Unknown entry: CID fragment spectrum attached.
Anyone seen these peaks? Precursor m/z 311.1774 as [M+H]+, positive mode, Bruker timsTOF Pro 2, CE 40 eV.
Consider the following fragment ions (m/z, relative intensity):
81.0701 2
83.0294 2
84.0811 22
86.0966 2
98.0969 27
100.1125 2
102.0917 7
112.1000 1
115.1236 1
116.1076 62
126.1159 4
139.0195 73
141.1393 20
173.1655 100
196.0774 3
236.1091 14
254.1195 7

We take [M+H]+, so the intact neutral weighs 311.1774 - 1.0073 = 310.1701 Da.
The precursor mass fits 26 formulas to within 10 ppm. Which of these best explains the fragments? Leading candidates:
C16H23FN2O3 +2.7 ppm, 100%
C11H24ClFN6O +5.5 ppm, 99%
C9H20F2N8O2 +7.7 ppm, 79%
Fragment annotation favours C16H23FN2O3, with a +2.7 ppm error and RDBE of 6.
Working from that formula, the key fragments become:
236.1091 C13H15FNO2+, loss of C3H9NO
173.1655 C9H21N2O+, loss of C7H3FO2
141.1393 C8H17N2+, loss of C8H7FO3
139.0195 C7H4FO2+, loss of C9H20N2O
116.1076 C6H14NO+, loss of C10H10FNO2
98.0969 C6H12N+, loss of C10H12FNO3
84.0811 C5H10N+, loss of C11H14FNO3
Substructures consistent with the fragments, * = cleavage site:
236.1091 *C(C)CN(CC(*)C)C(=O)c1c(O)cccc1F
173.1655 *N1CC(C)N(CCOC)C(C)C1
141.1393 *CCN1C(C)CN(*)CC1C
139.0195 *C(=O)c1c(O)cccc1F
Solution: 3-fluoro-2-[4-(2-methoxyethyl)-3,5-dimethylpiperazine-1-carbonyl]phenol (C16H23FN2O3), SMILES COCCN1C(C)CN(C(=O)c2c(O)cccc2F)CC1C.
